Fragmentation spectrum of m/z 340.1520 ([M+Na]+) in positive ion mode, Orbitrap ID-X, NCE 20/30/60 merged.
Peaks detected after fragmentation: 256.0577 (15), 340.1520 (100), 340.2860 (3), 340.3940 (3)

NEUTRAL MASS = 317.1627
CANDIDATE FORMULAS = C18H23NO4 (+0.2 ppm), C10H25ClFN5O3 (-0.7 ppm), C13H24ClN5O2 (+2.9 ppm), C11H20F5N5 (-3.5 ppm), C19H19N5 (-4.0 ppm); 14 CHNOPSFCl formulas within 5 ppm
FORMULA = C18H23NO4
FRAGMENTS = 256.0577 C12H11NNaO4+
CLASS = Organoheterocyclic compounds > Furopyridines
NP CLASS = Alkaloids > Anthranilic acid alkaloids
SMILES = COc1c2c(nc3occc13)C(CC=C(C)C)(OC)C(O)CC2
NAME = Haplophyllidine
MAIN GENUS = Haplophyllum
